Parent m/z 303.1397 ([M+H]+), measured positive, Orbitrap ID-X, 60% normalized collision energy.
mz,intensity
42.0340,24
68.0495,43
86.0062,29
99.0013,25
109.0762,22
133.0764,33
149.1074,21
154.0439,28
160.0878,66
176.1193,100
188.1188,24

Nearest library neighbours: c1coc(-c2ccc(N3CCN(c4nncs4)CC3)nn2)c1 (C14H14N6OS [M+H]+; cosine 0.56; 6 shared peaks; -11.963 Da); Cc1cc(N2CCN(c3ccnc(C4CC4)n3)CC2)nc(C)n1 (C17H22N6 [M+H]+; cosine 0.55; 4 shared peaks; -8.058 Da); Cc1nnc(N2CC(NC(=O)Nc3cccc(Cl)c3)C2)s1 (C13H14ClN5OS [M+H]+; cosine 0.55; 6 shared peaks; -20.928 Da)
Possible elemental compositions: C9H21F2N4O3P (+1.6 ppm), C18H19FO3 (+2.0 ppm), C8H17F3N6O3 (+3.3 ppm), C14H18N6S (+3.5 ppm), C8H20F2N6O2S (-4.1 ppm); 18 CHNOPSFCl formulas within 5 ppm
Elemental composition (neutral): C14H18N6S
Functional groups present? pyrimidine
Structural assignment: Cc1cc(NC2CN(c3nnc(C)s3)C2)nc(C2CC2)n1
Known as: 2-Cyclopropyl-6-methyl-N-[1-(5-methyl-1,3,4-thiadiazol-2-yl)azetidin-3-yl]pyrimidin-4-amine
